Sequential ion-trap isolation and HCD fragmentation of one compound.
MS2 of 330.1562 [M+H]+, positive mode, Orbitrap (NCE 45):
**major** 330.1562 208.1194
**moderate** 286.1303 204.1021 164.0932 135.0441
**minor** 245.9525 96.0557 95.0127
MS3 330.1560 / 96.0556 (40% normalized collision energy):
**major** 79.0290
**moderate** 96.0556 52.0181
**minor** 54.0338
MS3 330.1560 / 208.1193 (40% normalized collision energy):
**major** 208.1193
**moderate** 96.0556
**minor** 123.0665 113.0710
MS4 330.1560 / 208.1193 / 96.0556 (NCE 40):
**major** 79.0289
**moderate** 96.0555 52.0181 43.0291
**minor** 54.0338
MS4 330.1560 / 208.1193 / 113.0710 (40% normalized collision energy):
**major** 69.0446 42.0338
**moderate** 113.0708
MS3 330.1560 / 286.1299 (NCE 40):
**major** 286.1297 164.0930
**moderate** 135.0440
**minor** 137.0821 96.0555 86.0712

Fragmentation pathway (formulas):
C16H20N5O3+, minus C7H6O2 gives C9H14N5O+
C16H20N5O3+, minus C2H4O gives C14H16N5O2+
Question: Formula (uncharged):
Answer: C16H19N5O3
Question: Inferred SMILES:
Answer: Nc1nc(N2CCOCC2)nc(N)c1Cc1ccc2c(c1)OCO2
